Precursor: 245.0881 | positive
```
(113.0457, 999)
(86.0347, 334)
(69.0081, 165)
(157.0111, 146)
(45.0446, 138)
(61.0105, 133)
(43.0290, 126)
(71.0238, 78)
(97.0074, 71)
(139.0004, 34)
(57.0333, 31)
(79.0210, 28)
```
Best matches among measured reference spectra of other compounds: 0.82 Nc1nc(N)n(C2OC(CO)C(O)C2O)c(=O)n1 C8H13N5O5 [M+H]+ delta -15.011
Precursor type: [M+H]+
If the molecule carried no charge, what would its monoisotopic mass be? 244.0808
What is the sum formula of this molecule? C8H12N4O5
What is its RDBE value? 5
Natural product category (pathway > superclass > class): Carbohydrates; Nucleosides; Purine nucleos(t)ides
Top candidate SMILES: Nc1ncn(C2OC(CO)C(O)C2O)c(=O)n1
Can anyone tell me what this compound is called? 5-azacytidine
Known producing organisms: Streptomyces sparsogenes
Instrument: Orbitrap ID-X
Which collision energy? NCE 60
